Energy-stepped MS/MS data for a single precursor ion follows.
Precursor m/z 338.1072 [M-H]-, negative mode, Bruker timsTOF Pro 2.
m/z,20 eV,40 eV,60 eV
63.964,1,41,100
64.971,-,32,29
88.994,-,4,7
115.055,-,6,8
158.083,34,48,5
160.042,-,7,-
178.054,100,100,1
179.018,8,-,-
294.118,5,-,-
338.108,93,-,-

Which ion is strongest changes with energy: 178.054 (C6H12NO3S-) at the low end, 63.964 (O2S-) at the high end.
FRAGMENTS: 178.054 C6H12NO3S-, 158.083 C7H12NO3-, 64.971 HO2S-, 63.964 O2S-
FORMULA: C16H21NO5S
NAME: 1-(2,3-dihydro-1H-indene-2-sulfonyl)-3-methoxypiperidine-3-carboxylic acid
SMILES: COC1(C(=O)O)CCCN(S(=O)(=O)C2Cc3ccccc3C2)C1
